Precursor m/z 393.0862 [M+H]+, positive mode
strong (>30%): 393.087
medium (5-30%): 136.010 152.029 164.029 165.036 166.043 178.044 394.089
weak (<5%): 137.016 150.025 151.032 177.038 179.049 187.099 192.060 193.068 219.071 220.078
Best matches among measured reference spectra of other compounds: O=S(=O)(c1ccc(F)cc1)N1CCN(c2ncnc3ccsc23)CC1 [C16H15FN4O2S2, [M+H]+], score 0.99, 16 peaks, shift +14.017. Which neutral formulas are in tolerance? C17H9FN8O3 (+1.9 ppm), C17H17FN4O2S2 (+3.1 ppm), C14H19ClFN4O4P (-6.9 ppm), C11H19F6O6P (-8.7 ppm), C12H19ClF6O5 (-9.2 ppm); 202 CHNOPSFCl formulas within 10 ppm. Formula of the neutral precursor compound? C17H17FN4O2S2. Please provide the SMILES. Cc1cc(F)cc(S(=O)(=O)N2CCN(c3ncnc4ccsc34)CC2)c1. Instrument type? Bruker timsTOF Pro 2. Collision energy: 20/40/60 eV combined. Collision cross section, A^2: 189.0.
